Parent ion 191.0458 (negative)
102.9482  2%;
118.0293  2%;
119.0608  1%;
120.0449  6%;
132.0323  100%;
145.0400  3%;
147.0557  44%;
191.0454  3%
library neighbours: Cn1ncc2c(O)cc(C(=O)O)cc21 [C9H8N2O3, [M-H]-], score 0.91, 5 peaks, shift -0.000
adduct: [M-H]-
formula: C9H8N2O3
smiles: Cn1ncc2cc(C(=O)O)cc(O)c21
instrument: Orbitrap ID-X
collision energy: 30% (normalized)
